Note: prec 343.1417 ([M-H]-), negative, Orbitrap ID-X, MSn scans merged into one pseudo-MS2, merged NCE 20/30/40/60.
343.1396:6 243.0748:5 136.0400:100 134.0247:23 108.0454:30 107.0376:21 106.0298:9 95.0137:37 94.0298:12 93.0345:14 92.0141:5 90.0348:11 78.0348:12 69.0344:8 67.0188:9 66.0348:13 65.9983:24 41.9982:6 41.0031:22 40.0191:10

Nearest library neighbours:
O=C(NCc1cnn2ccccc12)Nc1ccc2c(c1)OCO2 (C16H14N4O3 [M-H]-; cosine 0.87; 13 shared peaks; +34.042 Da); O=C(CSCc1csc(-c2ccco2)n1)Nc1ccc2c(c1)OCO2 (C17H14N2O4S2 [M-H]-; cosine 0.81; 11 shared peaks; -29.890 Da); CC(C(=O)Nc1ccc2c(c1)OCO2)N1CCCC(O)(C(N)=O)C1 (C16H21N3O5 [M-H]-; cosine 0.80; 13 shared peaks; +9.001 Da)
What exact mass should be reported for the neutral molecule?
344.1485
Possible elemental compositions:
C14H29FO4S2 (-0.4 ppm), C17H20N4O4 (+1.5 ppm), C10H17F5N8 (-1.9 ppm), C20H19F3N2 (-3.1 ppm), C13H24F3N2O3P (+3.8 ppm); 28 CHNOPSFCl formulas within 5 ppm
Elemental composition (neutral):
C17H20N4O4
Label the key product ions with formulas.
136.0400 C7H6NO2-, 134.0247 C7H4NO2-, 108.0454 C6H6NO-, 107.0376 C6H5NO-, 94.0298 C5H4NO-, 93.0345 C6H5O-, 78.0348 C5H4N-, 65.9983 C3NO-
Any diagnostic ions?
41.9982 = cyanate
Q: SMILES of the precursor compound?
Cc1noc(C2(NC(=O)Nc3ccc4c(c3)OCO4)CCCCC2)n1
